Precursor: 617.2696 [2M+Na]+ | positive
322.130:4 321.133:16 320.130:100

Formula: C15H23NO3S
Instrument: Bruker timsTOF Pro 2
Collision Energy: 40 eV
Ccs: 249.1
